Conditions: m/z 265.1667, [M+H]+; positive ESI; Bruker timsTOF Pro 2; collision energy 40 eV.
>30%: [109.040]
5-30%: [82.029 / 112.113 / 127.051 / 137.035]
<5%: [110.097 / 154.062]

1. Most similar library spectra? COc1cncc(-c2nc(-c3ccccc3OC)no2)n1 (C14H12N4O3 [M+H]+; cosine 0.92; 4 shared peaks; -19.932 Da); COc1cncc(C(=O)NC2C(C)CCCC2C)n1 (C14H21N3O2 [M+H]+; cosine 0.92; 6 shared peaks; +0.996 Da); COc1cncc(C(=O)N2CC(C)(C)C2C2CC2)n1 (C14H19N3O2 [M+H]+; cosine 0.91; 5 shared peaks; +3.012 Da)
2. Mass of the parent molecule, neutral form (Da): 264.1586
3. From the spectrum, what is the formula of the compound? C13H20N4O2
4. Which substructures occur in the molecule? amide; methoxy; primary amine; piperidine; pyrimidine
5. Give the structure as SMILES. C(N)CC1CCN(C(=O)c2ncc(OC)cn2)CC1
